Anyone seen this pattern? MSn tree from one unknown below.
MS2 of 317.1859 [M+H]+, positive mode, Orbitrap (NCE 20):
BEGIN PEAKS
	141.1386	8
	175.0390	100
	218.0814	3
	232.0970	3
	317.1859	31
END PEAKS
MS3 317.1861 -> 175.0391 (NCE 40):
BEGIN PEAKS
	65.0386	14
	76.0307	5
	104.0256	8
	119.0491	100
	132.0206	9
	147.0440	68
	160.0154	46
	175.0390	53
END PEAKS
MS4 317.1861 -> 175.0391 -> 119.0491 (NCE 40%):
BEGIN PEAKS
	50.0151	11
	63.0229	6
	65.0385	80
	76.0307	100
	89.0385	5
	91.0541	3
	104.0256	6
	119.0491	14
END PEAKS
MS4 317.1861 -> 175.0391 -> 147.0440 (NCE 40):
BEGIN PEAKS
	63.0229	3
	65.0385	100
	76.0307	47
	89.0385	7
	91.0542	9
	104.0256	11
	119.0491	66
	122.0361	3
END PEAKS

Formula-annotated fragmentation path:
C18H25N2O3+ -(C8H18N2)-> C10H7O3+ -(C2O2)-> C8H7O+
C18H25N2O3+ -(C8H18N2)-> C10H7O3+ -(CO)-> C9H7O2+
- Formula: C18H24N2O3
- Structure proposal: COc1ccc2occ(C(=O)N3CCN(C)CC3C(C)C)c2c1
